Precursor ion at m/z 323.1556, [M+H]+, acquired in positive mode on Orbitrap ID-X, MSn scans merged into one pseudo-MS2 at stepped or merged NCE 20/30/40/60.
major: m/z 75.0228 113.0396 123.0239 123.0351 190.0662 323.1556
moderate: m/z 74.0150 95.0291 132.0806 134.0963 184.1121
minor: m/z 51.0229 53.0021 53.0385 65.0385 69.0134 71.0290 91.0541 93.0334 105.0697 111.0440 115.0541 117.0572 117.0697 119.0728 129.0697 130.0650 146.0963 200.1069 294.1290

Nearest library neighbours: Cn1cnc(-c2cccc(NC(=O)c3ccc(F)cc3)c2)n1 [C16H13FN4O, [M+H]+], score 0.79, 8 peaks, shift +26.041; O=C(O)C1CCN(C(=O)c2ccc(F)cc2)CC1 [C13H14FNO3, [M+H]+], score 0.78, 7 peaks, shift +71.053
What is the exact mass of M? 322.1481
Suggest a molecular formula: C20H19FN2O
Structural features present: amide, tertiary amine, benzene ring, aryl fluoride, alkyne
Annotated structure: O=C(NCC#CCN1CCc2ccccc2C1)c1cccc(F)c1
